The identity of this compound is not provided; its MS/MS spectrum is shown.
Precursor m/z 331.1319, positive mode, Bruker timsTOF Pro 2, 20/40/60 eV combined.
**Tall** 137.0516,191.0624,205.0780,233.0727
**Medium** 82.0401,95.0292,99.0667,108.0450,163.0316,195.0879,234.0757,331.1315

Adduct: [M+H]+
Formula: C15H15FN6O2
Smiles: O=C(CCCc1nc(-c2ccc(F)cc2)no1)NCc1c[nH]nn1
